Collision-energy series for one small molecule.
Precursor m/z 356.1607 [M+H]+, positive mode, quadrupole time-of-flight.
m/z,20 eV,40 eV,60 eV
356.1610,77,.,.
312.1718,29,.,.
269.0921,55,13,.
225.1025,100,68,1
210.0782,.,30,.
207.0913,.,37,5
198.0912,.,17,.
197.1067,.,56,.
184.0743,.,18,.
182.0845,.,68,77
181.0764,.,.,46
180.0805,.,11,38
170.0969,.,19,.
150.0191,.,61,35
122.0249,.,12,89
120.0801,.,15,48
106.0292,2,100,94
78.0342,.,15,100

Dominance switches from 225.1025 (C14H13N2O+) to 78.0342 (C5H4N+) across the collision energy range.
Determine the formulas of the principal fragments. 312.1718 C18H22N3O2+, 269.0921 C15H13N2O3+, 225.1025 C14H13N2O+, 182.0845 C12H10N2+, 181.0764 C12H9N2+, 170.0969 C12H12N+, 150.0191 C7H4NO3+, 122.0249 C6H4NO2+. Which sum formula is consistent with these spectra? C19H21N3O4. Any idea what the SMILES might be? Cc1ccc(CN2CCOCC2)cc1NC(=O)c1ccc(C(=O)O)nc1.
